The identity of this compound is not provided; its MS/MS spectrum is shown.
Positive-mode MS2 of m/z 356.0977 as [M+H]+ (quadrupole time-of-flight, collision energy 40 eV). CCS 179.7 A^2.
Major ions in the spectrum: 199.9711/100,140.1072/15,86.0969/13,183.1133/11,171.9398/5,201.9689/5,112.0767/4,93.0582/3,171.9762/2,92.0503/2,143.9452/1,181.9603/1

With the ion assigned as [M+H]+, the free molecule has mass 356.0977 - 1.0073 = 355.0904.
Elemental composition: C15H22BrN3O2, +2.5 ppm, RDBE 6.
Consistent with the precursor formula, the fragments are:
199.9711 C7H7BrNO+, loss of C8H16N2O
183.1133 C9H15N2O2+, loss of C6H8BrN
171.9398 C5H3BrNO+, loss of C10H20N2O
140.1072 C8H14NO+, loss of C7H9BrN2O
112.0767 C6H10NO+, loss of C9H13BrN2O
93.0582 C6H7N+, loss of C9H16BrN2O2
86.0969 C5H12N+, loss of C10H11BrN2O2
Everything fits CCn1cc(Br)cc1C(=O)NCCC(=O)N1CCCCC1, a C15H22BrN3O2 molecule.
